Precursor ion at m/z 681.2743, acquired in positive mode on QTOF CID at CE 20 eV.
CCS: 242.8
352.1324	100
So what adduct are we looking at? [2M+Na]+. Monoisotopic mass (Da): 329.1427. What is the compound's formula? C19H20FNO3. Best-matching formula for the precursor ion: C38H40F2N2NaO6+. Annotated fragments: 352.1324 C19H20FNNaO3+.
